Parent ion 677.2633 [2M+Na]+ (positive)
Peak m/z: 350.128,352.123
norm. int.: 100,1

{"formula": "C18H18FN3O2", "fragments": "350.128 C18H18FN3NaO2+", "instrument": "Bruker timsTOF Pro 2", "collision_energy": "20 eV", "ccs": "257.4"}
